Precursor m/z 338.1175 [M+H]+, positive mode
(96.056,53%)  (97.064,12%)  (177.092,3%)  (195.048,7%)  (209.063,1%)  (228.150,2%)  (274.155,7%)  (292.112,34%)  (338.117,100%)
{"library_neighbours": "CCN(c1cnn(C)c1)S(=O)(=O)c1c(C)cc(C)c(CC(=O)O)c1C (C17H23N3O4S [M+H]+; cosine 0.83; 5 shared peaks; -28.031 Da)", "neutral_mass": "337.1096", "formula": "C15H19N3O4S", "fragments": "292.112 C14H18N3O2S+, 195.048 C10H11O2S+, 96.056 C4H6N3+", "smiles": "Cc1cc(C)c(S(=O)(=O)Nc2cnn(C)c2)c(C)c1CC(=O)O", "instrument": "Bruker timsTOF Pro 2", "collision_energy": "20 eV", "ccs": "170.3"}
